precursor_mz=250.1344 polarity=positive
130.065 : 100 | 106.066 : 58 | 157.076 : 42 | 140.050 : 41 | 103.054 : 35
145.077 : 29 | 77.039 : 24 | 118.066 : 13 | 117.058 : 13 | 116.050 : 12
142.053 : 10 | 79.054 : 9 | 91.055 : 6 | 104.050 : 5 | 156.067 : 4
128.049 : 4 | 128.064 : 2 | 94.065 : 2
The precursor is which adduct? [M+H]+. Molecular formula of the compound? C16H15N3. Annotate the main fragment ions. 157.076 C10H9N2+; 145.077 C9H9N2+; 142.053 C9H6N2+; 140.050 C10H6N+; 106.066 C7H8N+; 91.055 C7H7+; 79.054 C6H7+; 77.039 C6H5+. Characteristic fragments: 77.039 = phenyl. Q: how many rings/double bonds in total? 11. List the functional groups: aniline nitrogen; benzene ring; pyrazole. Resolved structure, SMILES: c1ccc(NCc2c[nH]nc2-c2ccccc2)cc1. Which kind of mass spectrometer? Bruker timsTOF Pro 2. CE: 40 eV. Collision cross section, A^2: 163.3.
